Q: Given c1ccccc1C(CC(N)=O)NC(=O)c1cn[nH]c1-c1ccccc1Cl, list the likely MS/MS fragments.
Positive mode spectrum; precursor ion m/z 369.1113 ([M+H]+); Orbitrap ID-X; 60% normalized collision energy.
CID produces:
205.0167 (100%)
106.0652 (26%)
178.0058 (18%)
131.0492 (8%)
103.0542 (7%)
105.0699 (6%)
150.0107 (5%)
149.0155 (3%)
